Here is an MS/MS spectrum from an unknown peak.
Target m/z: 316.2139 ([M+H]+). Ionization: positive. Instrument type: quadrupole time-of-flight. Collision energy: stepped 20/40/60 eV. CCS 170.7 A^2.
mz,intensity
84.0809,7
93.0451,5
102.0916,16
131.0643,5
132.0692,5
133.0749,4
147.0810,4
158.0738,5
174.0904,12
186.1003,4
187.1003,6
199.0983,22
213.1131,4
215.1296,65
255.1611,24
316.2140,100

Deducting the [M+H]+ adduct from the precursor gives 316.2139 - 1.0073 = 315.2066 Da.
Entry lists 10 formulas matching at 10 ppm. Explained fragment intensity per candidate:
C17H25N5O +2.3 ppm, 95%
C15H30N3O2P -3.0 ppm, 82%
C16H30ClN3O -3.5 ppm, 77%
Fragments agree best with C17H25N5O, which has 8 rings plus double bonds and a +2.3 ppm error.
Consistent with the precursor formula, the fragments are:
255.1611 C15H19N4+, loss of C2H7NO
215.1296 C12H15N4+, loss of C5H11NO
199.0983 C11H11N4+, loss of C6H15NO
187.1003 C10H11N4+, loss of C7H15NO
133.0749 C8H9N2+, loss of C9H17N3O
132.0692 C8H8N2+, loss of C9H18N3O
102.0916 C5H12NO+, loss of C12H14N4
93.0451 C5H5N2+, loss of C12H21N3O
84.0809 C5H10N+, loss of C12H16N4O
Substructure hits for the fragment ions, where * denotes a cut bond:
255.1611 *C(C)CN(CC(*)C)c1cccc(-n2cc(C)cn2)n1
199.0983 *CN(C*)c1cccc(-n2cc(C)cn2)n1
The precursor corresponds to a C17H25N5O species with structure Cc1cnn(-c2cccc(N3CC(C)N(CCO)C(C)C3)n2)c1.
